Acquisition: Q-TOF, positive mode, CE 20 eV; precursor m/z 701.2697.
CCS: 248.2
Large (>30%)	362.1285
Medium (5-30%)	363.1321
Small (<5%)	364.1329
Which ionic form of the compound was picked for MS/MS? [2M+Na]+. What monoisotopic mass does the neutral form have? 339.1394. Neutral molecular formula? C16H19F2N3O3. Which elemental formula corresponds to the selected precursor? C32H38F4N6NaO6+. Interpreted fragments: 362.1285 C16H19F2N3NaO3+. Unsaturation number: 8.
